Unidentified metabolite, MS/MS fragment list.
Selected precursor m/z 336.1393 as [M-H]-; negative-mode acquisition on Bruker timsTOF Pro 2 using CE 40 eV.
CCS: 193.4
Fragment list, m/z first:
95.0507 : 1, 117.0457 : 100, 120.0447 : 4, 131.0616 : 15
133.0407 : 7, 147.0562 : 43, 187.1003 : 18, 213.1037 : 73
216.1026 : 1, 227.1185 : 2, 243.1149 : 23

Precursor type [M-H]-; M(neutral) = 336.1393 + 1.0073 = 337.1466 Da.
47 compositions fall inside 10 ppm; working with C16H23N3O3S (+1.7 ppm; RDBE 7).
Assign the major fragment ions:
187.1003 C12H13NO-, loss of C4H9N2O2S
120.0447 C7H6NO-, loss of C9H16N2O2S
Answer: C16H23N3O3S, CN(C)S(C)(=O)=NC(=O)c1ccc(NC(=O)C2CC2(C)C)cc1
